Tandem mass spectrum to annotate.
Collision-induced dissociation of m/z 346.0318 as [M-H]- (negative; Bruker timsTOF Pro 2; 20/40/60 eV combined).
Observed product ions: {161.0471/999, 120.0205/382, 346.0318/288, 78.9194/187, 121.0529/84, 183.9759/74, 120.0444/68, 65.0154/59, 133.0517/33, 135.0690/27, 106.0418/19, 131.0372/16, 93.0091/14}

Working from [M-H]-: M = 346.0318 + 1.0073 = 347.0391 Da.
The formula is C14H14BrN5O (+2.6 ppm, RDBE 10).
Interpretation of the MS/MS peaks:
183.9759 C7H7BrN-, loss of C7H6N4O
161.0471 C7H5N4O-, loss of C7H8BrN
133.0517 C6H5N4-, loss of C8H8BrNO
121.0529 C5H5N4-, loss of C9H8BrNO
78.9194 Br-, loss of C14H13N5O; bromide
Possible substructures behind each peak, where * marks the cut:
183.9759 *Nc1ccc(Br)c(C)c1
161.0471 *C(=O)Cn1nc(C)c(C#N)c1N
133.0517 *Cn1nc(C)c(C#N)c1N
121.0529 *n1nc(C)c(C#N)c1N
Formula C14H14BrN5O - structure c1(NC(=O)Cn2nc(C)c(C#N)c2N)ccc(Br)c(C)c1.
